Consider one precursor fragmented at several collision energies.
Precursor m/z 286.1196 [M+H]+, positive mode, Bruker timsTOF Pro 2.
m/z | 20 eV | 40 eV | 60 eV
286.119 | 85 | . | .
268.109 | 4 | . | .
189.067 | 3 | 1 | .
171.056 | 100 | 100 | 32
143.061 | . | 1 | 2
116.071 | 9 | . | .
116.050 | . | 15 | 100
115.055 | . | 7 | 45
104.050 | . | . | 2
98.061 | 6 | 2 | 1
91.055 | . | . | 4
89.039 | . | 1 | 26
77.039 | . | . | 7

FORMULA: C15H15N3O3
SMILES: O=C(O)C1CCN(C(=O)c2cc(-c3ccccc3)[nH]n2)C1
